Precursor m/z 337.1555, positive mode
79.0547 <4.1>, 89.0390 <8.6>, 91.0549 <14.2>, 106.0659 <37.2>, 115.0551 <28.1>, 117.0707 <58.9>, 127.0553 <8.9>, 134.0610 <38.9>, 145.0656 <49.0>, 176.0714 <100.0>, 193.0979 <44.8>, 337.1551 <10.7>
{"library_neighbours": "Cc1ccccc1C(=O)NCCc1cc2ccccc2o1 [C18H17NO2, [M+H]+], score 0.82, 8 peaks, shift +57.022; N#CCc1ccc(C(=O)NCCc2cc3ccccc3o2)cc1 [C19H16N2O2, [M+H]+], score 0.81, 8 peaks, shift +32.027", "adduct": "[M+H]+", "neutral_mass": "336.1474", "candidate_formulas": "C8H23F2N6O4P (-1.3 ppm), C11H22FN6O3P (+2.1 ppm), C20H20N2O3 (+2.5 ppm), C20H20F4 (-5.6 ppm), C13H25N2O6P (+9.5 ppm); 53 CHNOPSFCl formulas within 10 ppm", "formula": "C20H20N2O3", "rdbe": "12", "smiles": "CC(=O)NCc1ccc(C(=O)NCCc2cc3ccccc3o2)cc1", "instrument": "Bruker timsTOF Pro 2", "collision_energy": "stepped 20/40/60 eV", "ccs": "187.3"}
